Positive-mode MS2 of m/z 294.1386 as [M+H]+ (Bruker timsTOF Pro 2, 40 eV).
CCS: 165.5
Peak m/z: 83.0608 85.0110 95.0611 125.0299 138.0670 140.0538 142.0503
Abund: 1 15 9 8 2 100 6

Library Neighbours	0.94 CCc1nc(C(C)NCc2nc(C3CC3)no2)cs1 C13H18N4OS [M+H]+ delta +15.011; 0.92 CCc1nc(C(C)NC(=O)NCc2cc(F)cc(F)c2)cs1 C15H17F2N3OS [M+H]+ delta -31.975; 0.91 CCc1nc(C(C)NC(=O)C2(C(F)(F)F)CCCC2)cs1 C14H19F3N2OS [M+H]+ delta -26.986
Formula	C13H19N5OS
Fragments	140.0538 C7H10NS+, 125.0299 C6H7NS+, 95.0611 C5H7N2+
Smiles	CCc1nc(C(C)NC(=O)NCc2ccnn2C)cs1
